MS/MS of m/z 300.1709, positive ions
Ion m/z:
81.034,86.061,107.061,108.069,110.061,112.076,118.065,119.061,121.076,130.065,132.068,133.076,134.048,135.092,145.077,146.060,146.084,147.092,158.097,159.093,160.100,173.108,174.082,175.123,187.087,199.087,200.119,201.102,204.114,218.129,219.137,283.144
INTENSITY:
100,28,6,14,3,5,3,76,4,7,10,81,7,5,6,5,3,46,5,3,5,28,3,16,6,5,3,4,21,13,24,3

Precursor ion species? [M+H]+
Which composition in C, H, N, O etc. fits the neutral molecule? C17H21N3O2
Key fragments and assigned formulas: 204.114 C11H14N3O+, 175.123 C11H15N2+, 173.108 C11H13N2+, 147.092 C9H11N2+, 133.076 C8H9N2+, 119.061 C7H7N2+, 86.061 C4H8NO+, 81.034 C5H5O+
Predicted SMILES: NC(=O)C1CCN(c2ccccc2NCc2ccco2)CC1
Instrument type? Bruker timsTOF Pro 2
CE: 40 eV
CCS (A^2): 166.1
